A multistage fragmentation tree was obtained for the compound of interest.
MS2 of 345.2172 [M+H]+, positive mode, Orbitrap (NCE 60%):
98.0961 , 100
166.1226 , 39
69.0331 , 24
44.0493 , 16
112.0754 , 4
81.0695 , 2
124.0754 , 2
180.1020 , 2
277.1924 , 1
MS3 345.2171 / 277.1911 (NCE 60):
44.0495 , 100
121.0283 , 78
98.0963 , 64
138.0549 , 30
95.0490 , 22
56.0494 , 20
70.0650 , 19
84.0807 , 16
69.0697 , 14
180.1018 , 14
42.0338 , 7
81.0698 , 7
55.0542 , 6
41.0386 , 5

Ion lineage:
C20H29N2O3+, minus C4H4O gives C16H25N2O2+
Formula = C20H28N2O3
Smiles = CC(C)NC(=O)c1ccc(OCC2CCCN(C(=O)C3CC3)C2)cc1
Name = 4-[(1-CYCLOPROPANECARBONYLPIPERIDIN-3-YL)METHOXY]-N-(PROPAN-2-YL)BENZAMIDE
